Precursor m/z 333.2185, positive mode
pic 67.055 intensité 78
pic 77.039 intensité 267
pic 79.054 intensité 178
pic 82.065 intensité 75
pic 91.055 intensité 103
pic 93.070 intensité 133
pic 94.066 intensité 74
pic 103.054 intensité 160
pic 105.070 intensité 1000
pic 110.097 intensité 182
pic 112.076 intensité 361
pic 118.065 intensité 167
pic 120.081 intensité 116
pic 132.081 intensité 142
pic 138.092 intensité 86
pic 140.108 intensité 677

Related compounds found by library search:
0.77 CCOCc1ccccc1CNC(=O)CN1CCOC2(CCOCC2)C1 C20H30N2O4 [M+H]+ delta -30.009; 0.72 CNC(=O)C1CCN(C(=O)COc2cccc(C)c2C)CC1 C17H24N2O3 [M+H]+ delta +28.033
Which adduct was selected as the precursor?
[M+H]+
Possible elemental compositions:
C18H33ClO3 (-1.8 ppm), C19H28N2O3 (+3.7 ppm), C17H25FN6 (-3.8 ppm), C14H28F4N2O2 (+7.6 ppm), C24H28O (-8.4 ppm); 19 CHNOPSFCl formulas within 10 ppm
Formula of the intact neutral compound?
C19H28N2O3
Structure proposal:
CCOCc1ccccc1CNC(=O)CN1CCOC2(CCC2)C1
MS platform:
Bruker timsTOF Pro 2
CE:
60 eV
Collision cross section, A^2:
184.2
